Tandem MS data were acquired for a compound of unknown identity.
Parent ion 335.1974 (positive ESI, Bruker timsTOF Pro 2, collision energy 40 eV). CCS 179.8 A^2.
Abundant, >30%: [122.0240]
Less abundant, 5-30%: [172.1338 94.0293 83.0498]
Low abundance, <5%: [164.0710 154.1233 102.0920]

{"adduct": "[M+H]+", "formula": "C18H26N2O4", "smiles": "CCC1CN(C(=O)c2cccnc2OC(C)C)CC2(CCOC2)O1"}
